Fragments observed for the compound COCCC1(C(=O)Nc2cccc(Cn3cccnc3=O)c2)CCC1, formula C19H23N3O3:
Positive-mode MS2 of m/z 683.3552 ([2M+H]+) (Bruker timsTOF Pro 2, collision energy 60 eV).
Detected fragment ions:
81.0698 31
106.0650 17
111.0810 29
113.0967 20
120.0813 52
141.0916 23
186.0911 6
186.1299 7
188.1074 45
214.1233 35
216.1382 83
246.1497 100
